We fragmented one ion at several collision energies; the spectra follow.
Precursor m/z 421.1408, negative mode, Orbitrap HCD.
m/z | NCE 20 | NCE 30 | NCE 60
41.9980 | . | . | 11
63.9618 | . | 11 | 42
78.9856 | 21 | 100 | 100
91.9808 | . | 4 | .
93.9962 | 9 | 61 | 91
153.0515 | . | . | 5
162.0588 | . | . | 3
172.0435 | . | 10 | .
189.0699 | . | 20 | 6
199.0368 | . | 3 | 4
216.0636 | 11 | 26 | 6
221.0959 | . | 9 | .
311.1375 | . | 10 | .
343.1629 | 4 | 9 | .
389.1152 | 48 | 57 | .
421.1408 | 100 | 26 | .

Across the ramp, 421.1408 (C18H24F3N2O4S-) is the base peak at the low end and 78.9856 (CH3O2S-) at the high end.
Question: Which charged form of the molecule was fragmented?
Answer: [M-H]-
Question: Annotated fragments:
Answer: 389.1152 C17H20F3N2O3S-; 189.0699 C7H13N2O2S-; 93.9962 CH4NO2S-; 78.9856 CH3O2S-; 63.9618 O2S-; 41.9980 CNO-
Question: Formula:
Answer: C18H25F3N2O4S
Question: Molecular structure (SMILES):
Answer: COC1(CNC(=O)CCc2ccc(C(F)(F)F)cc2)CCN(S(C)(=O)=O)CC1
